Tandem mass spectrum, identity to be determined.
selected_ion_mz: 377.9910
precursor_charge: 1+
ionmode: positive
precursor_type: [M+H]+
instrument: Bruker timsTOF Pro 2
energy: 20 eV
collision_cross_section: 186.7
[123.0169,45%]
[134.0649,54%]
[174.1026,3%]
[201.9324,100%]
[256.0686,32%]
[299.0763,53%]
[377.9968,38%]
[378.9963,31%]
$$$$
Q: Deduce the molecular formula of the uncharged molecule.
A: C15H12BrN3O2S
Q: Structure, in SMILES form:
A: NC(=O)c1ccc(CNC(=O)c2cc3cc(Br)sc3[nH]2)cc1
